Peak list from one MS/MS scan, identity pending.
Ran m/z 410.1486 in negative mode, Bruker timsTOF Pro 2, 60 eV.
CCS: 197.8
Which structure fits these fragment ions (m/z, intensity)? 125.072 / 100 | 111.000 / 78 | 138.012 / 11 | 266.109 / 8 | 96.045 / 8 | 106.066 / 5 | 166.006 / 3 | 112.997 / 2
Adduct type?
[M+HCOO]-
Calculate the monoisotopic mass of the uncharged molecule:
365.1506
MS2 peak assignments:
138.012 C7H5ClN-; 125.072 C6H9N2O-; 111.000 C6H4Cl-; 106.066 C7H8N-; 96.045 C5H6NO-
Based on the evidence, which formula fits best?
C18H24ClN3O3
Which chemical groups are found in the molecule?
amide, alcohol, urea, benzene ring, piperidine, pyrrolidine, aryl chloride
Proposed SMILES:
C1CN(C(C)=O)CCC1NC(=O)N1CCC(O)C1c1ccc(Cl)cc1
Title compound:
rac-(2R,3R)-N-(1-acetylpiperidin-4-yl)-2-(4-chlorophenyl)-3-hydroxypyrrolidine-1-carboxamide
